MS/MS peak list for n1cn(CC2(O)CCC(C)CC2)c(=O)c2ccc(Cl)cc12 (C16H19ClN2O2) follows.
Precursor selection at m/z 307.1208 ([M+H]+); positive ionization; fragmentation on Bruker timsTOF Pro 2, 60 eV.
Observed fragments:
111.000 (10%)
126.011 (26%)
135.996 (11%)
138.011 (13%)
154.006 (34%)
163.007 (16%)
163.992 (51%)
181.017 (100%)
Ion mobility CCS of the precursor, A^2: 171.9
